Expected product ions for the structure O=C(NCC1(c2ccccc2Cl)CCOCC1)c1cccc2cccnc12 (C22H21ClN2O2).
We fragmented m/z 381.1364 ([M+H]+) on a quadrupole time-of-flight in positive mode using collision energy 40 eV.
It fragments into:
{"x": [125.0158, 128.0505, 155.0609, 156.0451], "intensity": [67, 109, 135, 999], "annotation": ["C7H6Cl+", "C9H6N+", "C10H7N2+", "C10H6NO+"]}
